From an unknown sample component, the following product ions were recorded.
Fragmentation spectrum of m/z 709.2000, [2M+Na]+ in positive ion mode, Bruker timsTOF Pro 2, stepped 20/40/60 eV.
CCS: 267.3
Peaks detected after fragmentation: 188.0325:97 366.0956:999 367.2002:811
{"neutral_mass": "343.1056", "precursor_ion": "C36H34N2NaO12+", "fragments": "366.0956 C18H17NNaO6+; 188.0325 C8H7NNaO3+", "formula": "C18H17NO6", "rdbe": "11", "groups": "carboxylic acid, amide, methoxy, benzene ring", "smiles": "COc1ccc(C(CC(=O)O)NC(=O)c2cccc3c2OCO3)cc1", "name": "3-[(1,3-dioxaindan-4-yl)formamido]-3-(4-methoxyphenyl)propanoic acid"}
